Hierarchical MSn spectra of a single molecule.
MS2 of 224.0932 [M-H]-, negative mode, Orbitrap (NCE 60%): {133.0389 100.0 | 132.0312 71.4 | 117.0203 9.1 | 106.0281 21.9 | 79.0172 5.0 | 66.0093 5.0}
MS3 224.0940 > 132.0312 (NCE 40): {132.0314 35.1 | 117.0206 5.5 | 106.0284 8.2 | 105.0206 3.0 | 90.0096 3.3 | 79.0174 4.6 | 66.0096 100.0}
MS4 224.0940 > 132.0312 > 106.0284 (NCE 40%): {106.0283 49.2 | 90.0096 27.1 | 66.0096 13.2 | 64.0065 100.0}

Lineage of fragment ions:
C12H10N5- -(C7H8)-> C5H2N5- -(CN)-> C4H2N4-
1. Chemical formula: C12H11N5
2. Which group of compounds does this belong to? Purines and purine derivatives
3. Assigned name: 6-Benzylaminopurine
4. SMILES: c1ccc(CNc2ncnc3nc[nH]c23)cc1
